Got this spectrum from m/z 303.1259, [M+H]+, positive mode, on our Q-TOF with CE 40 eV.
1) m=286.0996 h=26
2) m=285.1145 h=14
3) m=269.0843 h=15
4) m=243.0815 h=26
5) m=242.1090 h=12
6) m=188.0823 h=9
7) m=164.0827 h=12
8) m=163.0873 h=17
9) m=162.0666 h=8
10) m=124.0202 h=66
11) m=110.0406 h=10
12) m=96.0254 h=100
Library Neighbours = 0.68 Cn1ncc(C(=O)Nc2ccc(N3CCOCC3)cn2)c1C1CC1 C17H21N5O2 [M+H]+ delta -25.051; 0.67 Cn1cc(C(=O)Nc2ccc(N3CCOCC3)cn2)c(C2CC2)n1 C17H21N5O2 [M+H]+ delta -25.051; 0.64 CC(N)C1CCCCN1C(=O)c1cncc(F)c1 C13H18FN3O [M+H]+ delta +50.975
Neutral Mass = 302.1179
Candidate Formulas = C15H15FN4O2 (+2.4 ppm), C12H19ClF4N2 (+4.4 ppm), C15H24ClO2P (-5.4 ppm); 42 CHNOPSFCl formulas within 10 ppm
Formula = C15H15FN4O2
Fragments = 286.0996 C15H13FN3O2+; 285.1145 C15H14FN4O+; 269.0843 C14H10FN4O+; 124.0202 C6H3FNO+; 96.0254 C5H3FN+
Rdbe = 10
Smiles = CN(C)c1ccc(C(N)=O)cc1NC(=O)c1cncc(F)c1
